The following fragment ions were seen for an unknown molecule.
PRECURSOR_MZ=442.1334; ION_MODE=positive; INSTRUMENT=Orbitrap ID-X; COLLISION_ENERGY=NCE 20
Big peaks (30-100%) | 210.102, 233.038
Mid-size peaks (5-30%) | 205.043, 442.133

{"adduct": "[M+H]+", "neutral_mass": "441.1259", "precursor_ion": "C24H20N5O2S+", "fragments": "233.038 C11H9N2O2S+; 210.102 C13H12N3+; 205.043 C10H9N2OS+", "formula": "C24H19N5O2S", "rdbe": "18", "groups": "amide; benzene ring; pyridine; thiophene; imidazole", "smiles": "CC(C(=O)Nc1ccccc1-c1cn2ccccc2n1)n1nc(-c2cccs2)ccc1=O"}
